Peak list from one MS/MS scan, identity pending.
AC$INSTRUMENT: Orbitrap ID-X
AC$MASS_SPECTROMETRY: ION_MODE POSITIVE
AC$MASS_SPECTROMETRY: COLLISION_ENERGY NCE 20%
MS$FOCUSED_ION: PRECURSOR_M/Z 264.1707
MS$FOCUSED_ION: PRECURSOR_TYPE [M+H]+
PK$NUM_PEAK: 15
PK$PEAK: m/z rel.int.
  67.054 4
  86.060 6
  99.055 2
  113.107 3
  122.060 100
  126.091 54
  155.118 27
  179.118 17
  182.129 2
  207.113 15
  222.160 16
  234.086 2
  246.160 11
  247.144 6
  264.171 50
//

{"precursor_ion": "C14H22N3O2+", "formula": "C14H21N3O2", "smiles": "CC1(C)CC(=O)NCCN1Cc1ncc(C2CC2)o1"}
